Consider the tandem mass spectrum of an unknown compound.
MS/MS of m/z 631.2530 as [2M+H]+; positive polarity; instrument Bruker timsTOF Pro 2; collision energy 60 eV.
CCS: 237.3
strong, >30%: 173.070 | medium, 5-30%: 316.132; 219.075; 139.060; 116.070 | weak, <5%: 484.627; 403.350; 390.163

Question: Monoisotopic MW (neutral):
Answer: 315.1219
Question: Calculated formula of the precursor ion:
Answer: C32H35N6O8+
Question: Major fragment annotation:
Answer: 173.070 C10H9N2O+; 116.070 C5H10NO2+
Question: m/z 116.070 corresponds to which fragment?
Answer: C5H10NO2+
Question: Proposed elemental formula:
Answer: C16H17N3O4
Question: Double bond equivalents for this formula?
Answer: 10
Question: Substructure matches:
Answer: carboxylic acid; amide; benzene ring; pyrrolidine
Question: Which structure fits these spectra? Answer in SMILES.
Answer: C1CCC(C(=O)O)N1C(=O)Cc1nn(C)c(=O)c2ccccc12
